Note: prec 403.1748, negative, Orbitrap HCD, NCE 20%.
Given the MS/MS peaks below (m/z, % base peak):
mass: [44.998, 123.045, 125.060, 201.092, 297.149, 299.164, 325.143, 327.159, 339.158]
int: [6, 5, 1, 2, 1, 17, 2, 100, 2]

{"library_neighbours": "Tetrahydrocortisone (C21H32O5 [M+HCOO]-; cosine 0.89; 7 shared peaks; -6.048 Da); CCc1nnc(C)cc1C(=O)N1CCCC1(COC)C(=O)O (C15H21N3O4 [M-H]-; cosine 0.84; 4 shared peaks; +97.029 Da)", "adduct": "[M+HCOO]-", "neutral_mass": "358.1780", "candidate_formulas": "C11H28Cl2N8O (+0.8 ppm), C14H31O8P (+2.6 ppm), C19H25F3O3 (+2.8 ppm), C21H26O5 (-4.0 ppm), C13H28ClFN4O4 (-4.8 ppm); 30 CHNOPSFCl formulas within 5 ppm", "formula": "C21H26O5", "precursor_ion": "C22H27O7-", "fragments": "327.159 C20H23O4-, 299.164 C19H23O3-, 123.045 C7H7O2-", "class": "Hydroxysteroids", "smiles": "CC12C=CC(=O)C=C1CCC1C2C(=O)CC2(C)C1CCC2(O)C(=O)CO", "name": "prednisone"}
